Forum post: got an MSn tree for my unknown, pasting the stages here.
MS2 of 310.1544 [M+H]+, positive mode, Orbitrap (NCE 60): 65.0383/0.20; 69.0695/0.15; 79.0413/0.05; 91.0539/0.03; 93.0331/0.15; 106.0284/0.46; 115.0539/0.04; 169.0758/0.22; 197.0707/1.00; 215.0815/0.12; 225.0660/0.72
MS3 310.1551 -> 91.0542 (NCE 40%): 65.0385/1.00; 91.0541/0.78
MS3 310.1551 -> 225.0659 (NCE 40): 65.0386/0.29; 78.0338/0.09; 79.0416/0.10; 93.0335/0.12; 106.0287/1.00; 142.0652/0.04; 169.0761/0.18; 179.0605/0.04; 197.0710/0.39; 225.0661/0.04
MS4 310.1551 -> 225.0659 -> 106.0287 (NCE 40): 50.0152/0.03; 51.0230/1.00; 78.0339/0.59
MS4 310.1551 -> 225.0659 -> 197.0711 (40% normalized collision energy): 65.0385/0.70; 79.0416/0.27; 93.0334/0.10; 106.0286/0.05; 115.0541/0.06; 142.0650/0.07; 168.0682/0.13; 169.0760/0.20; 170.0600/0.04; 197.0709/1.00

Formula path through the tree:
C18H20N3O2+ -(C5H11N)-> C13H9N2O2+ -(C7H5NO)-> C6H4NO+
C18H20N3O2+ -(C5H11N)-> C13H9N2O2+ -(CO)-> C12H9N2O+
- Based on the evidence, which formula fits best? C18H19N3O2
- Deduced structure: c1c(NC(=O)c2ccncc2)cccc1C(=O)N1CCCCC1
